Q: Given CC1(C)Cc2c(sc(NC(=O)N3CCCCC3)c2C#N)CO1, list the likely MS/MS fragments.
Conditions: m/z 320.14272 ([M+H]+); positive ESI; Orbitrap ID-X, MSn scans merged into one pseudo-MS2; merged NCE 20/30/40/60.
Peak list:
41.03857 0.38 "C3H5+", 56.01304 0.11 "C2H2NO+", 69.06964 0.68 "C5H9+", 84.08046 0.03 "C5H10N+", 86.09600 0.09 "C5H12N+", 112.07530 1.00 "C6H10NO+", 174.03729 0.02 "C10H8NS+", 262.10077 0.02 "C13H16N3OS+", 290.13240 0.06 "C15H20N3OS+", 320.14273 0.47 "C16H22N3O2S+"
